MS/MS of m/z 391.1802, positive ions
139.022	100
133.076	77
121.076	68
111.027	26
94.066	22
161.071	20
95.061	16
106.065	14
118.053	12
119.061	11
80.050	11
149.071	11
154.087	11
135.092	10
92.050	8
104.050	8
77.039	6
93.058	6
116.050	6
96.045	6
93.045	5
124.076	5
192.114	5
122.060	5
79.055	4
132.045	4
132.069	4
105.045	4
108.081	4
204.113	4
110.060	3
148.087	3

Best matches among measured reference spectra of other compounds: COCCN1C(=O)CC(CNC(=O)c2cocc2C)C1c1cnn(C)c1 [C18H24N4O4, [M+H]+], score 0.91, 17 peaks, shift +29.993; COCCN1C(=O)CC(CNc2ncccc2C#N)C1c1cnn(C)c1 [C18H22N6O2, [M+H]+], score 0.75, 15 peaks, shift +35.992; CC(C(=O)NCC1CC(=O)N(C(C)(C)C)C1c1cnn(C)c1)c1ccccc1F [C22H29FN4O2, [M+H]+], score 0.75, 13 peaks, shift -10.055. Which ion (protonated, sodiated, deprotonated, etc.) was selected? [M+H]+. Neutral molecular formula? C19H26N4O3S. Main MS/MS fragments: 139.022 C7H7OS+; 133.076 C8H9N2+; 121.076 C7H9N2+; 111.027 C6H7S+; 94.066 C6H8N+. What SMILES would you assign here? COCCN1C(=O)CC(CNC(=O)c2csc(C)c2C)C1c1cnn(C)c1. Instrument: Bruker timsTOF Pro 2. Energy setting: 60 eV. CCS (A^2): 191.8.
